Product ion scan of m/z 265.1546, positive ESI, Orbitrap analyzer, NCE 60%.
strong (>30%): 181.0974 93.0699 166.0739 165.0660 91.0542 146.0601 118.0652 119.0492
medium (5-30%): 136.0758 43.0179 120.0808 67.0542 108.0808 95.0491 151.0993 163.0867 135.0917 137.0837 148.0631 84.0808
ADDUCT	[M+H]+
FORMULA	C14H20N2O3
SMILES	CC(C)c1cc(C(=O)NC2(C)CCOC2)cc(=O)[nH]1
